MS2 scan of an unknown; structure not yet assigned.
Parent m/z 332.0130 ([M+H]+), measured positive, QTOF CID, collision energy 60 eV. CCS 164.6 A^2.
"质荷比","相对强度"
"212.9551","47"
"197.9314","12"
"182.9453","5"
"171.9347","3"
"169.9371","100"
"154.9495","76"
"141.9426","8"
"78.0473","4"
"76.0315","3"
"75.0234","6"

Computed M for [M+H]+: 332.0130 - 1.0073 = 331.0057
Elemental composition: C12H14BrNO5, +0.6 ppm, RDBE 6.
Sub-formulas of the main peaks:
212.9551 C8H6BrO2+, loss of C4H9NO3
197.9314 C7H3BrO2+, loss of C5H12NO3
169.9371 C6H3BrO+, loss of C6H12NO4
154.9495 C6H4Br+, loss of C6H11NO5
141.9426 C5H3Br+, loss of C7H12NO5
Give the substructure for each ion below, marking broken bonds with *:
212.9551 *C(=O)c1ccc(Br)cc1OC
197.9314 *Oc1cc(Br)ccc1C(*)=O
169.9371 *Oc1cc(Br)ccc1*
154.9495 *c1ccc(Br)cc1*
Answer: C12H14BrNO5, COc1cc(Br)ccc1C(=O)NCC(OC)C(=O)O
